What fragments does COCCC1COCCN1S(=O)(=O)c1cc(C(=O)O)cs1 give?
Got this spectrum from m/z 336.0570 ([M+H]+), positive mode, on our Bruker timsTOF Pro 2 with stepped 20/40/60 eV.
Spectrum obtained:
{"msms": {"276.0005": [100, "C9H10NO5S2+"], "84.0451": [34, "C4H6NO+"], "190.9473": [26, "C5H3O4S2+"], "114.9855": 17, "304.0318": [17, "C11H14NO5S2+"], "233.9897": [7, "C7H8NO4S2+"], "126.9854": [5, "C5H3O2S+"], "142.9803": [4, "C5H3O3S+"], "112.0761": [3, "C6H10NO+"], "110.9904": [3, "C5H3OS+"], "113.0839": [3, "C6H11NO+"], "86.0609": [3, "C4H8NO+"], "174.9524": [3, "C5H3O3S2+"]}}
Ion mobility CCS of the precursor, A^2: 166.5
